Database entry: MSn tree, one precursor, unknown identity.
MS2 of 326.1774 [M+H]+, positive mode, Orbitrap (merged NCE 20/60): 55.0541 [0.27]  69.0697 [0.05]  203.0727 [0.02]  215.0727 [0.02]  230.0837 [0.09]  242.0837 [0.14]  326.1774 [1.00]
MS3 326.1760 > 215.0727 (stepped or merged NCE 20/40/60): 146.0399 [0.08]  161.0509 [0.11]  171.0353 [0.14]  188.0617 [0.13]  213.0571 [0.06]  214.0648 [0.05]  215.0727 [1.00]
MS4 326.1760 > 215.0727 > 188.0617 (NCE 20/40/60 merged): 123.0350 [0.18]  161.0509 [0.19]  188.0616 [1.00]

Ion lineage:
C18H21FN5+ -(C7H13N)-> C11H8FN4+ -(CHN)-> C10H7FN3+
- Top-ranked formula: C18H20FN5
- Predicted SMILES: CC1CC(C)CN(c2ncnc3c2cnn3-c2ccc(F)cc2)C1
